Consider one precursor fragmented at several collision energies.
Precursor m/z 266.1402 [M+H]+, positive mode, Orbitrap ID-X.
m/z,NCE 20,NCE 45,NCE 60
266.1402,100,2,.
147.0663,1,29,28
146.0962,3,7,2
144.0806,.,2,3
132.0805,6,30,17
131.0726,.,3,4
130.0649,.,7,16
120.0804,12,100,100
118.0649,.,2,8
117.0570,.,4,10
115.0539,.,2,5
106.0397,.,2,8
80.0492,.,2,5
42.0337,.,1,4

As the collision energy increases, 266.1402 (C15H16N5+) gives way to 120.0804 (C8H10N+) as the dominant ion.
1. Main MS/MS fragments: 147.0663 C7H7N4+, 132.0805 C9H10N+, 130.0649 C9H8N+, 120.0804 C8H10N+
2. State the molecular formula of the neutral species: C15H15N5
3. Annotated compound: 6-[3-(pyridin-4-yl)piperidin-1-yl]pyrazine-2-carbonitrile
4. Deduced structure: N#Cc1cncc(N2CCCC(c3ccncc3)C2)n1
